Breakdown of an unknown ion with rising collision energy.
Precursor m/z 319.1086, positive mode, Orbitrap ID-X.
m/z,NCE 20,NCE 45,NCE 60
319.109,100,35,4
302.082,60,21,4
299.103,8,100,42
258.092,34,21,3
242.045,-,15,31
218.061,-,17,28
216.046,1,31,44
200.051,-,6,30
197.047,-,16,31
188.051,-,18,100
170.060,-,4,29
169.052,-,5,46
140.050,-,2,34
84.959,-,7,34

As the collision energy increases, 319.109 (C16H16FN2O4+) gives way to 188.051 (C11H7FNO+) as the dominant ion.
What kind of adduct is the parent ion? [M+H]+. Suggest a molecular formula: C16H15FN2O4. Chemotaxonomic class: Organoheterocyclic compounds > Quinolines and derivatives > Quinoline carboxylic acids. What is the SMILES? CC1COc2c(C3(N)CC3)c(F)cc3c(=O)c(C(=O)O)cn1c23. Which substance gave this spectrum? Pazufloxacin.
